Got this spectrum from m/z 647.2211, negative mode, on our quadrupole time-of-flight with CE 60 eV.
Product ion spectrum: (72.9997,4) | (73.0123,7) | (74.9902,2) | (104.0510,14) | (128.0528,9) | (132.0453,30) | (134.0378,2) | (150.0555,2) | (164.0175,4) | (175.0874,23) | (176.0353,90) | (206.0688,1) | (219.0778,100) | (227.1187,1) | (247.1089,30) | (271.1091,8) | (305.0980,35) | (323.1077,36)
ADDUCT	[2M-H]-
FORMULA	C15H20N2O4S
FRAGMENTS	247.1089 C13H15N2O3-, 219.0778 C11H11N2O3-, 176.0353 C9H6NO3-, 175.0874 C10H11N2O-, 132.0453 C8H6NO-
GROUPS	carboxylic acid, urea, benzene ring
SMILES	c1(CNC(=O)N2CCS(=O)CC(C)C2)cccc(C(=O)O)c1
NAME	3-{[(6-methyl-1-oxo-1lambda4,4-thiazepane-4-carbonyl)amino]methyl}benzoic acid
